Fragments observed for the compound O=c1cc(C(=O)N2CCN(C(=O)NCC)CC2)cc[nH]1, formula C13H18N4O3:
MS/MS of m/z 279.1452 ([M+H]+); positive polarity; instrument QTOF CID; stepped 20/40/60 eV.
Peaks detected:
# >30%
122.024 [C6H4NO2+], 208.109 [C10H14N3O2+]
# 5-30%
94.029 [C5H4NO+], 165.067 [C8H9N2O2+], 191.082 [C10H11N2O2+], 234.088 [C11H12N3O3+]
# <5%
66.035 [C4H4N+], 148.040 [C8H6NO2+], 279.146 [C13H19N4O3+]
CCS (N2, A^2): 164.6
